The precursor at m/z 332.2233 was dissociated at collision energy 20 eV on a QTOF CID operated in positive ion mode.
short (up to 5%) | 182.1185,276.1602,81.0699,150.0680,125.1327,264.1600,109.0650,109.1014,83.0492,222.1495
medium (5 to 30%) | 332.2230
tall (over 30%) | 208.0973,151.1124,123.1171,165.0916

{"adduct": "[M+H]+", "formula": "C20H29NO3", "smiles": "COc1ccc(CCNC(=O)C2C(C=C(C)C)C2(C)C)cc1OC"}
